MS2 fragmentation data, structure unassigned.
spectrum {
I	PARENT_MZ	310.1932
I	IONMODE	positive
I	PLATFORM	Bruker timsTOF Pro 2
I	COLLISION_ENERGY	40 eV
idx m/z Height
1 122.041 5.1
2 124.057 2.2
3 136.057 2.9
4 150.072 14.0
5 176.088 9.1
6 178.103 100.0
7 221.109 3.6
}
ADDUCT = [M+H]+
FORMULA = C16H24FN3O2
SMILES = CCC(CO)NC(=O)NC1CCCN(c2cccc(F)c2)C1
